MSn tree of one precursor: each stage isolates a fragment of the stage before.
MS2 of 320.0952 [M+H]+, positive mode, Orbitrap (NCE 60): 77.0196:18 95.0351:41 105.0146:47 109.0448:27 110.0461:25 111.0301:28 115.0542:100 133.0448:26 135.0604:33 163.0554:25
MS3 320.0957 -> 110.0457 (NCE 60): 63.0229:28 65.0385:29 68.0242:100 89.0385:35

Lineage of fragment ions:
C14H12F2N5O2+ -(C11H8F2O2)-> C3H4N5+
1. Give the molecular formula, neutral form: C14H11F2N5O2
2. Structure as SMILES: FC(F)C1Oc2ccccc2CC1c1nc(-c2ncn[nH]2)no1
